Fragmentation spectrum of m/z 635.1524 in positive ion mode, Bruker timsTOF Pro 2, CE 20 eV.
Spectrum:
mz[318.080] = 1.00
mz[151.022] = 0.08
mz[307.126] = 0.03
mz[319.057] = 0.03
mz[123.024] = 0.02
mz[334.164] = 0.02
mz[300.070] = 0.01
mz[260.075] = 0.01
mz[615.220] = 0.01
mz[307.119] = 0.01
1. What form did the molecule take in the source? [2M+H]+
2. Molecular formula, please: C16H15NO4S
3. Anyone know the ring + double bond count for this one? 10
4. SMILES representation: O=C(O)COc1cccc(NC(=O)C2CC2c2ccsc2)c1
